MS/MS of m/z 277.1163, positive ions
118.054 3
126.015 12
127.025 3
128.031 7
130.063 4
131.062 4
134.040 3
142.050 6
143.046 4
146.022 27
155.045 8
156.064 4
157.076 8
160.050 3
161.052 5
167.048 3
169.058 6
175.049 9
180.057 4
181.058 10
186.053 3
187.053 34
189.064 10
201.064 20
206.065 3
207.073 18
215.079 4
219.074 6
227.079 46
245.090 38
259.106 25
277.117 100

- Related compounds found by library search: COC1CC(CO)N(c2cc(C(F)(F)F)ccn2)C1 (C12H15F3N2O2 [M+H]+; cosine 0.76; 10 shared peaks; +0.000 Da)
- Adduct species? [M+H]+
- Empirical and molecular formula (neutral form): C12H15F3N2O2
- Losses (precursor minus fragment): H2O (water) to 259.106; CH4O (methanol) to 245.090
- Please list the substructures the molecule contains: alcohol; methoxy; pyridine; pyrrolidine; trifluoromethyl
- Assigned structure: O(C)C1CC(CO)N(c2cccc(C(F)(F)F)n2)C1
- Name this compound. [(2S,4R)-4-methoxy-1-[6-(trifluoromethyl)pyridin-2-yl]pyrrolidin-2-yl]methanol
- Instrument: Bruker timsTOF Pro 2
- Which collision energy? 20/40/60 eV combined
- CCS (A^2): 153.1
